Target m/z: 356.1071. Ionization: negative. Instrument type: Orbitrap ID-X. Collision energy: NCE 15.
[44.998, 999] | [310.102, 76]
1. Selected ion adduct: [M+HCOO]-
2. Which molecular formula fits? C17H17N3OS
3. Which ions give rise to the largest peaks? 310.102 C17H16N3OS-
4. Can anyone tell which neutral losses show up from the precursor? CH2O2 (formic acid from the adduct) to 310.102
5. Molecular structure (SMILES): Cn1nccc1-c1ccc(CCNC(=O)c2ccsc2)cc1
